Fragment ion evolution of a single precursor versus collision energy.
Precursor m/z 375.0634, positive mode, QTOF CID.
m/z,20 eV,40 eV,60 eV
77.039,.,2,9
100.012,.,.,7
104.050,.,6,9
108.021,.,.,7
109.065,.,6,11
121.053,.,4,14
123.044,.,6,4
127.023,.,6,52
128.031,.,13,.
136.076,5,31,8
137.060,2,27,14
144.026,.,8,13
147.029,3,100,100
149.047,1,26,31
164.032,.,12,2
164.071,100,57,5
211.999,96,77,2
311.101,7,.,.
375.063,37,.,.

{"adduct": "[M+H]+", "fragments": "211.999 C6H5F3NO2S+; 164.071 C9H10NO2+; 149.047 C8H7NO2+; 137.060 C8H9O2+; 136.076 C8H10NO+; 128.031 C6H4F2N+; 121.053 C7H7NO+", "formula": "C15H13F3N2O4S", "smiles": "COc1ccc2c(c1)N(S(=O)(=O)c1ccc(C(F)(F)F)nc1)CCO2"}
